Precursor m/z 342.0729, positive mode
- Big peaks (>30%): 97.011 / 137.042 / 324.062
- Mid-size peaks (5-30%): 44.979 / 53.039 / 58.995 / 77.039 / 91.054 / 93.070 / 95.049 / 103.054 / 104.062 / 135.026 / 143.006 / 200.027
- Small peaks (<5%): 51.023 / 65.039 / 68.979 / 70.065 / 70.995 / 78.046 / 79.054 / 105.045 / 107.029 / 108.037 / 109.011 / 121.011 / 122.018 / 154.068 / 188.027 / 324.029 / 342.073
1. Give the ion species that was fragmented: [M+H]+
2. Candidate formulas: C17H15N3OS2 (-0.1 ppm), C16H17ClFNO2S (+1.1 ppm), C12H15F4N3S2 (+3.7 ppm); 49 CHNOPSFCl formulas within 5 ppm
3. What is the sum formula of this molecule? C16H17ClFNO2S
4. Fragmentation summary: 324.062 C16H16ClFNOS+, 200.027 C9H8ClFNO+, 143.006 C7H5ClF+, 137.042 C8H9S+, 97.011 C5H5S+, 91.054 C7H7+, 77.039 C6H5+, 53.039 C4H5+
5. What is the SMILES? c1(CC(C)(O)CNC(=O)Cc2c(F)cccc2Cl)ccsc1
6. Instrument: Orbitrap ID-X, MSn scans merged into one pseudo-MS2
7. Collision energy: merged NCE 15/20/40/60
